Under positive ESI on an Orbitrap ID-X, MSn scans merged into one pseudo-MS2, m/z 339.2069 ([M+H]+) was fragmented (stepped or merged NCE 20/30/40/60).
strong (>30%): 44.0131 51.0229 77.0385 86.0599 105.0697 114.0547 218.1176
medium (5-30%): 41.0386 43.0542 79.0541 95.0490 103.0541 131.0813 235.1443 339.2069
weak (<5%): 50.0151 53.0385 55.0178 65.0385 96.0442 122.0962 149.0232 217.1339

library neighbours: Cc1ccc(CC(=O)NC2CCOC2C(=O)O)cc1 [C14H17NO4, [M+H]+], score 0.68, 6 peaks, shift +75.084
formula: C21H26N2O2
fragments: 218.1176 C13H16NO2+, 114.0547 C5H8NO2+, 105.0697 C8H9+, 86.0599 C4H8NO+, 44.0131 CH2NO+
diagnostic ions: 77.0385 = phenyl
smiles: CC(NC(=O)CCCC(=O)NC(C)c1ccccc1)c1ccccc1
